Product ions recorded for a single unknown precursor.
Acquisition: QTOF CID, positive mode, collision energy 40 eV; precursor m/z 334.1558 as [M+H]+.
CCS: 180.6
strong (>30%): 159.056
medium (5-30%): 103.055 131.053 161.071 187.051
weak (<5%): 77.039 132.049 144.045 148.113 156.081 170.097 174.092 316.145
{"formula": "C20H19N3O2", "smiles": "O=C(Cc1n[nH]c(=O)c2ccccc12)Nc1cccc2c1CCCC2", "name": "2-(4-oxo-3,4-dihydrophthalazin-1-yl)-N-(5,6,7,8-tetrahydronaphthalen-1-yl)acetamide"}
